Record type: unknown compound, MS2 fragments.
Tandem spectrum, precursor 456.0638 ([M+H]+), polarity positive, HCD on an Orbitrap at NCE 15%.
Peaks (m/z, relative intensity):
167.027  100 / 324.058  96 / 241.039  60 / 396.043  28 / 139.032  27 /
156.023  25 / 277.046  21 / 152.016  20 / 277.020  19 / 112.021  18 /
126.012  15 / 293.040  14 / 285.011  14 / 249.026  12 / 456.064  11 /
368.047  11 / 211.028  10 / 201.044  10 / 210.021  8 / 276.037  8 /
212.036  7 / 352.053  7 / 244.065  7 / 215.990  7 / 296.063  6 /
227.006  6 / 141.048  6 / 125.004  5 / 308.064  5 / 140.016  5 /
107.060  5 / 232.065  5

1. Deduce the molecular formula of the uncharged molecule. C16H17N5O7S2
2. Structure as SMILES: CON=C(C(=O)NC1C(=O)N2C(C(=O)O)=C(COC(C)=O)CSC12)c1csc(N)n1
3. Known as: cefotaxime
4. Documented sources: Melodinus khasianus, Melodinus cochinchinensis
